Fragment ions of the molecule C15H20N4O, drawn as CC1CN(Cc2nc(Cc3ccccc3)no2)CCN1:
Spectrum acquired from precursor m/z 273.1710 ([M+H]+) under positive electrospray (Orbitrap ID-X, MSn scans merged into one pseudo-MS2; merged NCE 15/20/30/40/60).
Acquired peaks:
273.1712(13); 132.0556(6); 113.1071(100); 98.0837(30); 97.0075(7); 84.0806(6); 70.0650(42); 56.0494(6); 42.0338(16)
